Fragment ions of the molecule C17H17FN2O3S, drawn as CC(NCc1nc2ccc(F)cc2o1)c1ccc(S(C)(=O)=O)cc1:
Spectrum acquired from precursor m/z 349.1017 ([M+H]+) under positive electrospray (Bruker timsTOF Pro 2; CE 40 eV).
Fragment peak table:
idx | Ion m/z | RelativeIntensity | Annotation
1 | 77.039 | 53 | C6H5+
2 | 91.055 | 62 | C7H7+
3 | 93.071 | 92 | 
4 | 103.055 | 85 | 
5 | 104.062 | 66 | C8H8+
6 | 121.065 | 999 | 
7 | 122.040 | 20 | C7H5FN+
8 | 138.035 | 65 | C7H5FNO+
9 | 150.036 | 715 | C8H5FNO+
10 | 167.062 | 31 | C8H8FN2O+
11 | 183.048 | 114 | 
